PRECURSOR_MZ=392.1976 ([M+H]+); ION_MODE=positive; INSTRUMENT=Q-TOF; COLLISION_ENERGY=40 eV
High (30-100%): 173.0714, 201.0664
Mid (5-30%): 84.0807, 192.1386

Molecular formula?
C23H25N3O3
Q: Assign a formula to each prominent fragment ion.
201.0664 C11H9N2O2+; 192.1386 C12H18NO+; 173.0714 C10H9N2O+; 84.0807 C5H10N+
Proposed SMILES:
Cc1ccc(OC2CCN(C(=O)CCc3nc4ccccc4c(=O)[nH]3)CC2)cc1
